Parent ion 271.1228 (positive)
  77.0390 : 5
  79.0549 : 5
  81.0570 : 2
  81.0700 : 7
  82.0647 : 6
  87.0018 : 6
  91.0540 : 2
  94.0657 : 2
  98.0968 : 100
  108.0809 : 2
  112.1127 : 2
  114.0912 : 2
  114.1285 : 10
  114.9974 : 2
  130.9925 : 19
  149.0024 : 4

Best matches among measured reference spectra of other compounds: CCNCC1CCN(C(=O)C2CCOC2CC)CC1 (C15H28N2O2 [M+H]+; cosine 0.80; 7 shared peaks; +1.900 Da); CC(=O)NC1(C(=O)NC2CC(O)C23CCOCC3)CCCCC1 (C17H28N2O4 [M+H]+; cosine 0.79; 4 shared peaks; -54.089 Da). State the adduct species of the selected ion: [M+H]+. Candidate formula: C11H18N4O2S. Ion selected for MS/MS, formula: C11H19N4O2S+. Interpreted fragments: 130.9925 C3H3N2O2S+; 114.1285 C7H16N+; 98.0968 C6H12N+. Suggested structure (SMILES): CCCC(C#N)(CCC)NS(=O)(=O)c1c[nH]cn1. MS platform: Bruker timsTOF Pro 2. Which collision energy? 60 eV. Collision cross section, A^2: 165.9.
